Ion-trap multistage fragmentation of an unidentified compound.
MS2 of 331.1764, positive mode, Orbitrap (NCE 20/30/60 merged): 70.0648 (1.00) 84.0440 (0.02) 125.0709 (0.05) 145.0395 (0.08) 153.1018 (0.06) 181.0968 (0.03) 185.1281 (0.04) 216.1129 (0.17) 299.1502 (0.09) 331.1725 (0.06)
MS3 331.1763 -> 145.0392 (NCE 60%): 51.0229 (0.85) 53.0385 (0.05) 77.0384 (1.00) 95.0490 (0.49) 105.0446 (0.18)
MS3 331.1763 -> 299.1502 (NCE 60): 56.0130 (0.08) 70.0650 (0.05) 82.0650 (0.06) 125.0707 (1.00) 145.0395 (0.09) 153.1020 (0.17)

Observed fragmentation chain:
C17H23N4O3+ -(C9H18N2O2)-> C8H5N2O+
C17H23N4O3+ -(CH4O)-> C16H19N4O2+
adduct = [M+H]+
formula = C17H22N4O3
smiles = COCCCNC(=O)N1CCCC1c1nc(-c2ccccc2)no1
